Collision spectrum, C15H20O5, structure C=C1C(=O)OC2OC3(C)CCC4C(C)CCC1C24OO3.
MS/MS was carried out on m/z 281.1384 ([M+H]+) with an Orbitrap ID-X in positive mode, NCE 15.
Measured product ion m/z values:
131.0853/49, 149.0958/28, 157.1007/26, 159.0802/48, 171.1167/41, 175.1116/33, 177.0907/55, 185.0957/22, 187.0751/27, 189.1272/28, 199.1114/59, 203.1067/36, 217.1224/76, 227.1066/47, 245.1174/100, 263.1281/68
